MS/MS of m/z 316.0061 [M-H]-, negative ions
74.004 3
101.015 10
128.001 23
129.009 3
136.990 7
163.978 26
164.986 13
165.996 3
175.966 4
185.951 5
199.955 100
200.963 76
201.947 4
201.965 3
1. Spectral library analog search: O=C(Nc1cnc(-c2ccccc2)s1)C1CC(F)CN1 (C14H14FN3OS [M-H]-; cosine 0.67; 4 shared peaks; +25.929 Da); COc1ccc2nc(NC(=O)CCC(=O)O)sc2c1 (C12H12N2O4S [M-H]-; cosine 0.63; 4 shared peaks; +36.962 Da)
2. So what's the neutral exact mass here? 317.0134
3. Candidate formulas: C12H10Cl2FN3O2 (-0.1 ppm), C11H10ClFN3O3P (+0.5 ppm), C7H7ClF3N5O4 (-1.5 ppm); 74 CHNOPSFCl formulas within 10 ppm
4. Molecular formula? C12H10Cl2FN3O2
5. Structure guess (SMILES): NC(=O)C1CC(F)CN1c1nc2cc(Cl)cc(Cl)c2o1
6. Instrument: Bruker timsTOF Pro 2
7. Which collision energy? 60 eV
8. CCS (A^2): 165.1
